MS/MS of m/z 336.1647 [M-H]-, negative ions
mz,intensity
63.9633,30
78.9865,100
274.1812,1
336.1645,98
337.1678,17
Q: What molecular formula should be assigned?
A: C18H27NO3S
Q: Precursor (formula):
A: C18H26NO3S-
Q: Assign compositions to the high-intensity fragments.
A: 78.9865 CH3O2S-; 63.9633 O2S-
Q: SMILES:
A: CC1CC(C(=O)Nc2ccccc2CS(C)(=O)=O)CC(C)(C)C1
Q: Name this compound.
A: N-[2-(methanesulfonylmethyl)phenyl]-3,3,5-trimethylcyclohexane-1-carboxamide
Q: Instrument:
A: Bruker timsTOF Pro 2
Q: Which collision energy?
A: stepped 20/40/60 eV
Q: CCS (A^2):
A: 184.9
